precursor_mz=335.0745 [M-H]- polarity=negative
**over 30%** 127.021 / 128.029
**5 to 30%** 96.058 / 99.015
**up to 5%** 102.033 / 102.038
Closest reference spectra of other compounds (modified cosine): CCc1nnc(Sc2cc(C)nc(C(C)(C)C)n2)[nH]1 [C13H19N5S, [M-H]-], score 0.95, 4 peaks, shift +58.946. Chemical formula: C15H17ClN4OS. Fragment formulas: 128.029 C4H6N3S-; 99.015 C4H5NS-; 96.058 C4H6N3-. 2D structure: C1CCC(Sc2nnc(CC)[nH]2)C(=O)N1c1ccccc1Cl. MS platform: Bruker timsTOF Pro 2. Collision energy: 40 eV. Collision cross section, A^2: 175.4.
